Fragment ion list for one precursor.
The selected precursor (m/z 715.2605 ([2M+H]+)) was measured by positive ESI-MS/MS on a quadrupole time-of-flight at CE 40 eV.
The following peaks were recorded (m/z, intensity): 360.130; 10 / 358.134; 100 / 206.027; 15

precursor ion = C34H39N10O4S2+
fragments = 206.027 C10H8NO2S+
formula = C17H19N5O2S
rdbe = 11
groups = amide, lactam, thioether, benzene ring, pyrrolidine
smiles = C1(c2n[nH]c(C)n2)CCN(C(=O)c2ccc3c(c2)NC(=O)C(C)S3)C1
